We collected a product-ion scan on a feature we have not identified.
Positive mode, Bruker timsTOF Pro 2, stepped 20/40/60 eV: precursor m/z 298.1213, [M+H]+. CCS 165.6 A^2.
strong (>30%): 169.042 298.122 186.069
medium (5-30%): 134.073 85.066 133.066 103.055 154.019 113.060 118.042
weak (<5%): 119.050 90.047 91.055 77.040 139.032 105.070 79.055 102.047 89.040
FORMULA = C15H20ClNO3
SMILES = COc1ccc(CCNC(=O)C2CCCOC2)c(Cl)c1
